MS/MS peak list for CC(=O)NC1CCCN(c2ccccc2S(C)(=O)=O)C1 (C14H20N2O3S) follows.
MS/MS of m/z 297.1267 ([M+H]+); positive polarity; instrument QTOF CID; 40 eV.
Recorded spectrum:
S [30-100%] | 84.081 [C5H10N+] 126.092 [C7H12NO+]
M [5-30%] | 130.066 [C9H8N+] 131.073 [C9H9N+] 158.097 [C11H12N+] 159.104 [C11H13N+] 184.044 [C8H10NO2S+] 210.059 [C10H12NO2S+] 238.090 [C12H16NO2S+]
W [0-5%] | 82.065 [C5H8N+] 93.058 [C6H7N+] 144.082 [C10H10N+]
